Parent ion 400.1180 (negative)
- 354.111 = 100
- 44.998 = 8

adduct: [M+HCOO]-
neutral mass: 355.1200
formula: C18H18ClN5O
fragments: 354.111 C18H17ClN5O-
smiles: OCCCNc1cc(-c2ccnc(Nc3cccc(Cl)c3)n2)ccn1
instrument: Orbitrap ID-X
collision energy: NCE 15%
